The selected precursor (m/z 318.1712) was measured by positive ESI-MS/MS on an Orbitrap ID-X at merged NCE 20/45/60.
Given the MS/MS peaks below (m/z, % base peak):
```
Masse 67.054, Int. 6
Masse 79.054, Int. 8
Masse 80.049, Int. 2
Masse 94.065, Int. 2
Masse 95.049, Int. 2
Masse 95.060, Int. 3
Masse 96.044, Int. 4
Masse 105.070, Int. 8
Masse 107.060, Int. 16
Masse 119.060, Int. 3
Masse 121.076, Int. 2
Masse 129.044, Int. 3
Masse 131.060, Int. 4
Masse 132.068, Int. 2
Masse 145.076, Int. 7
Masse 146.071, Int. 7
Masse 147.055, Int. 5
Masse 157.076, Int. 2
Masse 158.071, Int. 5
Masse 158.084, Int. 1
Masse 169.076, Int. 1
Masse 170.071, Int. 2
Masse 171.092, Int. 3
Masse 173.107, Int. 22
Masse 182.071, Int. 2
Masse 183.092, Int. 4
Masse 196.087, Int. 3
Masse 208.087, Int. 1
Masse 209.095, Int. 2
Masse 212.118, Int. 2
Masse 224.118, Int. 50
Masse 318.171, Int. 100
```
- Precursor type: [M+H]+
- Give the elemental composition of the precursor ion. C19H20N5+
- Exercise: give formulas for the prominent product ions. 224.118 C14H14N3+, 173.107 C11H13N2+, 158.071 C9H8N3+, 146.071 C8H8N3+, 145.076 C9H9N2+, 107.060 C6H7N2+, 79.054 C6H7+, 67.054 C5H7+
- What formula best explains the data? C19H19N5
- Which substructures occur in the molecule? aniline nitrogen; benzene ring; pyridine; pyrrolidine
- Report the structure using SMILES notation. c1ccc(N2CC3CCN(c4cnc5ccccc5n4)C3C2)nc1
